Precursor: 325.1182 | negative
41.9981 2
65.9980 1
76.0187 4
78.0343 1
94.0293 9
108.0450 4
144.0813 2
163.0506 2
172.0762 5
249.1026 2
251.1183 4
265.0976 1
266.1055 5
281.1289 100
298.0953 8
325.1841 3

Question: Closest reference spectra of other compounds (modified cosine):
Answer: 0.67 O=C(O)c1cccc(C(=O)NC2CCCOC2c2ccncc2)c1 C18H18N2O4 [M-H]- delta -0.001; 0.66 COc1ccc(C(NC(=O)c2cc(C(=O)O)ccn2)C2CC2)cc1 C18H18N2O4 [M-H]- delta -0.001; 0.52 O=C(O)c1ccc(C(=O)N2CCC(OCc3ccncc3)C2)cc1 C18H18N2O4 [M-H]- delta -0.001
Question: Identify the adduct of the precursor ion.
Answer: [M-H]-
Question: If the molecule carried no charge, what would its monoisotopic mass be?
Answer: 326.1267
Question: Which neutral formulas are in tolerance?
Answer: C10H22N4O6S (-1.6 ppm), C10H19F5N2O4 (-3.1 ppm), C7H19F4N6O2P (+3.5 ppm), C18H18N2O4 (-3.6 ppm), C9H20FN6O4P (-4.0 ppm); 27 CHNOPSFCl formulas within 5 ppm
Question: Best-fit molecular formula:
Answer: C18H18N2O4
Question: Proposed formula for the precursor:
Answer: C18H17N2O4-
Question: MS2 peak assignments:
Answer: 298.0953 C16H14N2O4-; 281.1289 C17H17N2O2-; 94.0293 C5H4NO-
Question: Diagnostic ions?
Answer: 41.9981 = cyanate
Question: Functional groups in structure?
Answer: carboxylic acid, amide, methoxy, benzene ring, pyridine
Question: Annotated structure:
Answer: COc1cc(C(=O)O)nc(C(=O)NCC2(c3ccccc3)CC2)c1
Question: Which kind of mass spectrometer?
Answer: Orbitrap ID-X
Question: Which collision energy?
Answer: NCE 30
